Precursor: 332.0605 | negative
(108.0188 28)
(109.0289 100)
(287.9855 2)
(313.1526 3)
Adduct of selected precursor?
[M-H]-
Neutral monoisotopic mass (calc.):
333.0671
Determine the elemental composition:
C16H15NO5S
Peak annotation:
109.0289 C6H5O2-
Groups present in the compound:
carboxylic acid; amide; benzene ring; thiophene
Q: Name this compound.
5-{[(2,3-dihydro-1,4-benzodioxin-2-yl)methyl](methyl)carbamoyl}thiophene-2-carboxylic acid
Write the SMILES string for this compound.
CN(CC1COc2ccccc2O1)C(=O)c1ccc(C(=O)O)s1
Which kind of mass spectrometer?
Bruker timsTOF Pro 2
Energy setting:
40 eV
CCS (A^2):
208.0
